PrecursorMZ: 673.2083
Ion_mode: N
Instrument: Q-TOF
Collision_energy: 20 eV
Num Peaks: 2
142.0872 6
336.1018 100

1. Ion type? [2M-H]-
2. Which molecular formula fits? C17H20ClNO4
3. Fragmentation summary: 336.1018 C17H19ClNO4-; 142.0872 C7H12NO2-
4. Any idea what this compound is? 2-{1-[2-(5-chloro-2,3-dihydro-1-benzofuran-7-yl)acetyl]piperidin-2-yl}acetic acid
5. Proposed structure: O=C(O)CC1CCCCN1C(=O)Cc1cc(Cl)cc2c1OCC2
